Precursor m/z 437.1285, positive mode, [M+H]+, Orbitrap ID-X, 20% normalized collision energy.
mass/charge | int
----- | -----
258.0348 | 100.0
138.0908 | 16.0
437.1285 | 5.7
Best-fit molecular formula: C21H25ClN2O4S
Which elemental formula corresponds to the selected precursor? C21H26ClN2O4S+
Please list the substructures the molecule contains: amide; methoxy; sulfonamide; benzene ring; piperidine; aryl chloride
Structure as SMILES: COc1ccc(C)cc1NC(=O)CC1CCCCN1S(=O)(=O)c1ccc(Cl)cc1
